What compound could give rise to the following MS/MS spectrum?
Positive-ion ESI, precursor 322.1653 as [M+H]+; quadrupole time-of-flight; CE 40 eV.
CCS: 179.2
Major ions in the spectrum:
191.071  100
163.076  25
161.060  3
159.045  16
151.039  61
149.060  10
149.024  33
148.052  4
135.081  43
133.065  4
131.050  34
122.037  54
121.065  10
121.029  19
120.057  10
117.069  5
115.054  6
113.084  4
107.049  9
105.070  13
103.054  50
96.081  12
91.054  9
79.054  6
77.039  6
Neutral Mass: 321.1576
Precursor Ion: C17H24NO5+
Fragments: 191.071 C11H11O3+; 151.039 C8H7O3+; 122.037 C7H6O2+
Formula: C17H23NO5
Rdbe: 7
Groups: amide, alcohol, methoxy, benzene ring, piperidine
Smiles: C=CCOc1ccc(C(=O)N2CCCC(O)(CO)C2)cc1OC
Name: 3-(hydroxymethyl)-1-[3-methoxy-4-(prop-2-en-1-yloxy)benzoyl]piperidin-3-ol
